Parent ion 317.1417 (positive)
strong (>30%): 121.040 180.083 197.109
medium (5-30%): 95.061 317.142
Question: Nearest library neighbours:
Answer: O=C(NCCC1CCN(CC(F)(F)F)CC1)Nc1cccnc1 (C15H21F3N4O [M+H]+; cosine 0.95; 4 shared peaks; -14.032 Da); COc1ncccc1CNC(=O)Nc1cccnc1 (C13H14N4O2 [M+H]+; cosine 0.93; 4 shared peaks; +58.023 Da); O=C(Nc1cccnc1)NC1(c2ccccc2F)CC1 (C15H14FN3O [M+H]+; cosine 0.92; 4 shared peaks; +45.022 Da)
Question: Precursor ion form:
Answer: [M+H]+
Question: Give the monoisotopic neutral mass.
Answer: 316.1336
Question: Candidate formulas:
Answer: C16H17FN4O2 (+2.8 ppm), C14H25N2O2PS (-9.5 ppm), C10H22ClFN4O4 (+9.7 ppm); 47 CHNOPSFCl formulas within 10 ppm
Question: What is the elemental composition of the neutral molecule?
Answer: C16H17FN4O2
Question: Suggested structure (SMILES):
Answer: NC(=O)C(CNC(=O)Nc1ccncc1)Cc1ccc(F)cc1
Question: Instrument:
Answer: Bruker timsTOF Pro 2
Question: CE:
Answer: 20 eV
Question: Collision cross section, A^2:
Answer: 178.5
